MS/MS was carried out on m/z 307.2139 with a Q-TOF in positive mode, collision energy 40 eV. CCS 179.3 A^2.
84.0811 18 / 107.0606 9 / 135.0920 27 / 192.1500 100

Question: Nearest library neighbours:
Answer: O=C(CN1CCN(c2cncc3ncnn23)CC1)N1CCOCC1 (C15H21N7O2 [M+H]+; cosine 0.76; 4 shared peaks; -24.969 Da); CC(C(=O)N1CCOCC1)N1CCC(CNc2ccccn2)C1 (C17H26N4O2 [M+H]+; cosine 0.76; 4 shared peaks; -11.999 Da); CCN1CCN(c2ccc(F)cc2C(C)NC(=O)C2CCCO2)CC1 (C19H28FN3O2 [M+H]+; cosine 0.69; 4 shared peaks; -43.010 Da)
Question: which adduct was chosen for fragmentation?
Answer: [M+H]+
Question: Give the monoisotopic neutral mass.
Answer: 306.2056
Question: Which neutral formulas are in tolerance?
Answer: C9H26N10S (+1.2 ppm), C16H26N4O2 (+3.4 ppm), C11H27ClN8 (+6.2 ppm), C9H23FN10O (+8.5 ppm); 12 CHNOPSFCl formulas within 10 ppm
Question: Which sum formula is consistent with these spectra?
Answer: C16H26N4O2
Question: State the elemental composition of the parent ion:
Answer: C16H27N4O2+
Question: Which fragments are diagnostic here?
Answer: 84.0811 = tetrahydropyridinium (piperidine type)
Question: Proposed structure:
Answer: n1cc(C2CCN(C(C)C(=O)N3CCOCC3)CC2)cn1C
